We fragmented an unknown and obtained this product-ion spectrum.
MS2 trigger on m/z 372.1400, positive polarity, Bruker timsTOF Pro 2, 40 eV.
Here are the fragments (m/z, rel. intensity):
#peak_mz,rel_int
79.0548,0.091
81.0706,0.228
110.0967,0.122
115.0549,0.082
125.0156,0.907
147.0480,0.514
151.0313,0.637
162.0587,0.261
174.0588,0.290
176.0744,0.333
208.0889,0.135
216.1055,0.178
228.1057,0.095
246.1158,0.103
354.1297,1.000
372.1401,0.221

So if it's [M+H]+, the molecule itself is 372.1400 - 1.0073 = 371.1327 Da.
Searched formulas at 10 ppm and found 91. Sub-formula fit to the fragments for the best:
C16H20ClF2N5O +0.8 ppm, 92%
C15H20F2N5O2P +1.2 ppm, 92%
C18H26ClNO3S +1.4 ppm, 93%
C17H26NO4PS +1.9 ppm, 93%
Same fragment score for C18H26ClNO3S and C17H26NO4PS; reported formula C18H26ClNO3S (error +1.4 ppm, RDBE 6).
Fragment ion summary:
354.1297 C18H25ClNO2S+, loss of water (H2O)
176.0744 C7H14NO2S+, loss of C11H13ClO
174.0588 C7H12NO2S+, loss of C11H15ClO
162.0587 C6H12NO2S+, loss of C12H15ClO
151.0313 C9H8Cl+, loss of C9H19NO3S
147.0480 C6H11O2S+, loss of C12H16ClNO
125.0156 C7H6Cl+, loss of C11H21NO3S; chlorobenzyl
Substructure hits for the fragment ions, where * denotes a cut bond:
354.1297 *C1(CN2CCCCC2Cc2cccc(Cl)c2)CCS(=O)(=O)CC1
151.0313 *CC(*)Cc1cccc(Cl)c1
147.0480 *CC1(*)CCS(=O)(=O)CC1
125.0156 *Cc1cccc(Cl)c1
All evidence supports C18H26ClNO3S with the connectivity O=S1(=O)CCC(O)(CN2CCCCC2Cc2cccc(Cl)c2)CC1.
